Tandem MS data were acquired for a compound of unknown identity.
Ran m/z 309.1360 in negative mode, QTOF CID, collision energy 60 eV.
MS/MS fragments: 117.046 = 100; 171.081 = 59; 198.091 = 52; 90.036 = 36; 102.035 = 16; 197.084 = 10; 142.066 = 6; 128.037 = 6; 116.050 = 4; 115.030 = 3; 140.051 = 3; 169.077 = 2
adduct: [M-H]-
formula: C17H18N4O2
smiles: c1c(NCc2ccc(CO)o2)cccc1-c1nc(C2CC2)n[nH]1
